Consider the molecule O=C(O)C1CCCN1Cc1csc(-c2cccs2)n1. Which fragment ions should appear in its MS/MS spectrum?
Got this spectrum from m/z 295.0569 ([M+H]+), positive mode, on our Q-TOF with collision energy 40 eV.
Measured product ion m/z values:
70.995 (30), 110.006 (20, C5H4NS+), 152.983 (9), 179.994 (100, C8H6NS2+), 181.990 (10)
